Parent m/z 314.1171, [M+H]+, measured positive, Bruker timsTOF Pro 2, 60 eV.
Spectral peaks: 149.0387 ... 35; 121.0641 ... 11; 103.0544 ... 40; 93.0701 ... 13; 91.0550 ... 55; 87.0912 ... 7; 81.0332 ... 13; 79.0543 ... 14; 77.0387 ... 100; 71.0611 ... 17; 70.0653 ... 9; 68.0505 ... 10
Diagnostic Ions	70.0653 = pyrrolinium (proline/pyrrolidine immonium)
Formula	C13H19N3O4S
Rdbe	6
Name	4-{[2-(furan-2-yl)pyrrolidin-1-yl]sulfonyl}-3-methylpiperazin-2-one
Smiles	CC1C(=O)NCCN1S(=O)(=O)N1CCCC1c1ccco1
